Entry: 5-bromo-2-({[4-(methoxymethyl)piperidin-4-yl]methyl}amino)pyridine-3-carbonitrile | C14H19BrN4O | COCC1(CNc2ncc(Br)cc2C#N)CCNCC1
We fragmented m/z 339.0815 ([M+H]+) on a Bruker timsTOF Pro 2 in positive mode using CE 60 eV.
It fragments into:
209.9665:999[C7H5BrN3+] 182.9556:792[C6H4BrN2+] 180.9400:241[C6H2BrN2+] 155.9446:672[C5H3BrN+] 142.1229:318[C8H16NO+] 110.0969:408[C7H12N+] 108.0814:86[C7H10N+] 104.0369:109[C6H4N2+] 103.0294:94[C6H3N2+] 95.0734:92[C6H9N+] 94.0656:177[C6H8N+] 82.0658:285[C5H8N+] 81.0706:146[C6H9+] 80.0499:98[C5H6N+] 79.0550:137[C6H7+] 77.0394:123[C6H5+]
CCS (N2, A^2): 177.2
